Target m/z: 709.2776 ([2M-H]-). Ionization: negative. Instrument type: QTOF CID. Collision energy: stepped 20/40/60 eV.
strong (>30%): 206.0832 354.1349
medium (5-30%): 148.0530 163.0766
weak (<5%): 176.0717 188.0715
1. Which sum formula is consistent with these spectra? C20H21NO5
2. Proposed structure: C1Oc2ccc(OC)cc2CC1C(=O)NCC(C(=O)O)c1ccccc1
